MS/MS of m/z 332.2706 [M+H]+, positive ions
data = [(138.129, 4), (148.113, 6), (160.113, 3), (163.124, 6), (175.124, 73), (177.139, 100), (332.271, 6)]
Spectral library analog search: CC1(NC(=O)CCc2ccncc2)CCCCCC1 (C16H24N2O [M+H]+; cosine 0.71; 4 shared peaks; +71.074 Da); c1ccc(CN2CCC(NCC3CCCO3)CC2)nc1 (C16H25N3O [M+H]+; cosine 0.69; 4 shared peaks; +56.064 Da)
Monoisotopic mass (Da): 331.2624
Elemental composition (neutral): C20H33N3O
Interpreted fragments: 177.139 C11H17N2+; 175.124 C11H15N2+; 163.124 C10H15N2+; 138.129 C9H16N+
What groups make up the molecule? alcohol, secondary amine, pyridine, piperidine
Canonical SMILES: C1CCCN(c2ccc(CNC3CCC(O)(C(C)C)CC3)cn2)C1
Instrument: Bruker timsTOF Pro 2
Which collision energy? 40 eV
CCS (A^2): 195.2
